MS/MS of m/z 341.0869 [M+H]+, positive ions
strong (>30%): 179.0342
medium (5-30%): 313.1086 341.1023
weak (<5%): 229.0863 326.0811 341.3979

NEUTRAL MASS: 340.0794
CANDIDATE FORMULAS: C15H16O9 (+0.6 ppm), C8H17Cl2F3N6O (+1.0 ppm), C13H19Cl2F5 (+3.6 ppm), C14H11F3N4O3 (+3.8 ppm), C22H10F2N2 (-4.6 ppm); 47 CHNOPSFCl formulas within 5 ppm
FORMULA: C15H16O9
PRECURSOR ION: C15H17O9+
INSTRUMENT: Orbitrap ID-X
COLLISION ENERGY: NCE 20
